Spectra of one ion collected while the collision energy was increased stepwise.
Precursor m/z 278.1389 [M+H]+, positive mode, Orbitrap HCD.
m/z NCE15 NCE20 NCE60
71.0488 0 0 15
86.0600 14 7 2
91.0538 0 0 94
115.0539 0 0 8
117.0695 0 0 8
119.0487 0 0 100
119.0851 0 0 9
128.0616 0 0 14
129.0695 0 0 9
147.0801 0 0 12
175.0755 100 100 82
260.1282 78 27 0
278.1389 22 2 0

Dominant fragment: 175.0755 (C11H11O2+) at low energy, 119.0487 (C8H7O+) at high energy.
Which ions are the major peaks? 260.1282 C15H18NO3+, 175.0755 C11H11O2+, 147.0801 C10H11O+, 128.0616 C10H8+, 119.0487 C8H7O+, 91.0538 C7H7+, 86.0600 C4H8NO+, 71.0488 C4H7O+
Best-fit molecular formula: C15H19NO4
Any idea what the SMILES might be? CC(CNC(=O)c1cccc(C2CCOC2)c1)C(=O)O
